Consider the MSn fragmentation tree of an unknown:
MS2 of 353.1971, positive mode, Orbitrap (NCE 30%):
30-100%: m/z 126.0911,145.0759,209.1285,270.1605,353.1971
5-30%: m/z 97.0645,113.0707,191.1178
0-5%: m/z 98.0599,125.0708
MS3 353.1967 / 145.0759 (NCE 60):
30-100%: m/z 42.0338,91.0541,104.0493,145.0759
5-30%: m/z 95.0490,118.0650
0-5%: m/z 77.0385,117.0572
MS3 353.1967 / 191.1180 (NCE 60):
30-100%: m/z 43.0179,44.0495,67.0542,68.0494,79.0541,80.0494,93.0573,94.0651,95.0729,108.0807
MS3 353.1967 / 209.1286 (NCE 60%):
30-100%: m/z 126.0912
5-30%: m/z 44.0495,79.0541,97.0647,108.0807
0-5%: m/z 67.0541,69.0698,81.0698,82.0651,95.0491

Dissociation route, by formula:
C20H25N4O2+, minus C11H16N2O2 gives C9H9N2+
C20H25N4O2+, minus C9H10N2O gives C11H15N2O+
C20H25N4O2+, minus C9H8N2 gives C11H17N2O2+
Which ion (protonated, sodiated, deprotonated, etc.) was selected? [M+H]+
Composition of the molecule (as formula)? C20H24N4O2
Structural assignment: Cc1cc(CNC2CC(Cn3ccnc3-c3ccccc3)CC2O)no1
